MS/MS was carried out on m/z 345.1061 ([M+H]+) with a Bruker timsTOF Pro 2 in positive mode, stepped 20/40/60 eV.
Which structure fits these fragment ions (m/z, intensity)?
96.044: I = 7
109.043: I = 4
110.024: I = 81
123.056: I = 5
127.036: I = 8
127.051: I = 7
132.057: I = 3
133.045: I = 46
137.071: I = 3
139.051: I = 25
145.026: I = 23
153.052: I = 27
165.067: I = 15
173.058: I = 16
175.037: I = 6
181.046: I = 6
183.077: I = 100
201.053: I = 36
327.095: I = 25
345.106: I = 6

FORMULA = C15H15F3N2O4
PRECURSOR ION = C15H16F3N2O4+
FRAGMENTS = 327.095 C15H14F3N2O3+; 201.053 C10H8F3O+; 145.026 C7H4F3+; 139.051 C6H7N2O2+; 110.024 C5H4NO2+
NEUTRAL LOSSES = H2O (water) to 327.095
RDBE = 8
SMILES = Cc1cc(C(=O)NCC(O)COc2ccc(C(F)(F)F)cc2)no1
